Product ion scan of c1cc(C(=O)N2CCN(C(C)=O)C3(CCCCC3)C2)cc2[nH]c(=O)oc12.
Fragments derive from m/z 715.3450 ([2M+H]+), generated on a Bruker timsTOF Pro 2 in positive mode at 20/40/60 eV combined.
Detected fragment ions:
LARGE (over 30%): 358.1768
MEDIUM (5 to 30%): 273.1248 / 264.0976 / 197.1659 / 179.1542 / 162.0193 / 103.0879 / 86.0612
Collision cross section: 264.0
